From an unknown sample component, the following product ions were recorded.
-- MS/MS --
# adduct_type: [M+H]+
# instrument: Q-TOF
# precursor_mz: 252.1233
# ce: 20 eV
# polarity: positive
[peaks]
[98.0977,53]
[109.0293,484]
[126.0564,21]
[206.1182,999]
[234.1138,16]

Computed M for [M+H]+: 252.1233 - 1.0073 = 251.1160
At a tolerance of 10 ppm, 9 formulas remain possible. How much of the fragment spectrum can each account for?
C13H17NO4 +1.1 ppm, 100%
C7H18N5O3P +5.2 ppm, 69%
C11H14FN5O -8.8 ppm, 99%
Result: C13H17NO4 explains the most MS/MS signal at +1.1 ppm, RDBE 6.
Fragments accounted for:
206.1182 C12H16NO2+, loss of formic acid (or H2O + CO) (CH2O2)
109.0293 C6H5O2+, loss of C7H13NO2
98.0977 C6H12N+, loss of C7H6O4
Rough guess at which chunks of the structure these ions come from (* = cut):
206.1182 *C1(NC(=O)c2ccc(C)o2)CCCCC1
109.0293 *C(=O)c1ccc(C)o1
98.0977 *NC1(*)CCCCC1
Identified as C1CCCCC1(NC(=O)c1ccc(C)o1)C(=O)O (molecular formula C13H17NO4).
